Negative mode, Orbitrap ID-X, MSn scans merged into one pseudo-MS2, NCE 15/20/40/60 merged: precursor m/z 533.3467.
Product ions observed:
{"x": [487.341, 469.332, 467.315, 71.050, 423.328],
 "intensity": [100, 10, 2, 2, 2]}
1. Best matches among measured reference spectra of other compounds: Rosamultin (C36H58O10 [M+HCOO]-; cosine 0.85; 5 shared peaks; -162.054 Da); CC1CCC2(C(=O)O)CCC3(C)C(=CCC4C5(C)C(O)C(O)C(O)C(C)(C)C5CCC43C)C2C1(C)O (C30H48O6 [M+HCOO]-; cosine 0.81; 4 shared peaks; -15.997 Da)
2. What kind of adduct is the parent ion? [M+HCOO]-
3. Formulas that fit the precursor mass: C31H49FOS (-0.7 ppm), C28H47F3O3 (+1.6 ppm), C26H52N2O2S2 (+3.0 ppm), C23H48ClF3N4O (+3.3 ppm), C30H48O5 (-3.4 ppm); 27 CHNOPSFCl formulas within 5 ppm
4. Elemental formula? C30H48O5
5. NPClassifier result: Terpenoids > Triterpenoids > Ursane and Taraxastane triterpenoids
6. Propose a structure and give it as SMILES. C1(O)CC2(C)C(CCC3(C)C2CC=C2C4C(C(=O)O)(CCC(C)C4(C)O)CCC23C)C(C)(C)C1O
7. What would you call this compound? Tormentic acid
